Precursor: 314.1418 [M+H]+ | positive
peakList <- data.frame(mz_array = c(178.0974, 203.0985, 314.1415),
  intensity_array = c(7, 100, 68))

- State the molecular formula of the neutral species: C16H16FN5O
- SMILES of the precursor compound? N#Cc1ccc(N2CCCC(NC(=O)c3cc[nH]n3)C2)c(F)c1
- Compound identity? N-[1-(4-cyano-2-fluorophenyl)piperidin-3-yl]-1H-pyrazole-3-carboxamide
- Instrument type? Bruker timsTOF Pro 2
- CE: 20 eV
- Collision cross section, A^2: 174.1
